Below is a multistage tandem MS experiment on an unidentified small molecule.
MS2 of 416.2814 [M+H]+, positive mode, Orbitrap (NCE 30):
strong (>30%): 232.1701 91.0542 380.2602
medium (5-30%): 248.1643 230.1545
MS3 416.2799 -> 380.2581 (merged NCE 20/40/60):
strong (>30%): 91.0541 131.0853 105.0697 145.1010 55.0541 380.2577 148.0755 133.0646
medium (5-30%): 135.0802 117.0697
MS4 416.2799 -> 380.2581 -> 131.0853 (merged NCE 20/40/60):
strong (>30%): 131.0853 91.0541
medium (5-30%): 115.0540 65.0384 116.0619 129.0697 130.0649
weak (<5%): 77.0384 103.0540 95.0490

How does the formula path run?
C25H38NO4+ -(H4O2)-> C25H34NO2+ -(C15H23NO2)-> C10H11+
1. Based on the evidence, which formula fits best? C25H37NO4
2. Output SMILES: OCc1cc(C(O)CNCCCCCCOCCCCc2ccccc2)ccc1O
3. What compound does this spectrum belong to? salmeterol
